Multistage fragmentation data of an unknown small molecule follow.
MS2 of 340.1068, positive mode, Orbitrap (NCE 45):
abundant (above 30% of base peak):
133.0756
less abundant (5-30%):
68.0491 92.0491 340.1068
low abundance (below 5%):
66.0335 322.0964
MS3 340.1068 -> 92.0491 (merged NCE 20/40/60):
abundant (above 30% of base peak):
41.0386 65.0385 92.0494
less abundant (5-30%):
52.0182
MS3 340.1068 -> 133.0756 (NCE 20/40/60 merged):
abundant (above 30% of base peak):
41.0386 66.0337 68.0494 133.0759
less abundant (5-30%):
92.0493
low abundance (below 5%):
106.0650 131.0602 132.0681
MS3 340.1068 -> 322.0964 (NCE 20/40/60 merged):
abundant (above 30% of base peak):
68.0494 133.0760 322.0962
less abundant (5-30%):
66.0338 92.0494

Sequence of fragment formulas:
C16H14F4N3O+ -(C10H8F4N2O)-> C6H6N+
C16H14F4N3O+ -(C8H5F4NO)-> C8H9N2+
C16H14F4N3O+ -(H2O)-> C16H12F4N3+
1. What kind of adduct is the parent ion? [M+H]+
2. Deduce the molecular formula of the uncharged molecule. C16H13F4N3O
3. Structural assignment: Cc1cc(C(=O)Nc2cccc(C(F)(F)F)c2F)nc(C2CC2)n1
